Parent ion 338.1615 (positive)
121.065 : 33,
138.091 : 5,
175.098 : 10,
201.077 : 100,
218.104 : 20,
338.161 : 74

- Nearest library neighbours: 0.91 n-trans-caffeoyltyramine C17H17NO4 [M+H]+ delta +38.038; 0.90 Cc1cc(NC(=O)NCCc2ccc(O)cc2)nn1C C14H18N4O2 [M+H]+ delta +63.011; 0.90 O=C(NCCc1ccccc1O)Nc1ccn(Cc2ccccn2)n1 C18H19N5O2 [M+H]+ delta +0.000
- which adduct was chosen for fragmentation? [M+H]+
- Monoisotopic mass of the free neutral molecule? 337.1539
- Predicted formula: C18H19N5O2
- Assign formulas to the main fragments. 218.104 C10H12N5O+; 201.077 C10H9N4O+; 121.065 C8H9O+
- Annotation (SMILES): O=C(NCCc1ccc(O)cc1)Nc1ccn(Cc2ccccn2)n1
- Instrument: Orbitrap ID-X
- Which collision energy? NCE 20%
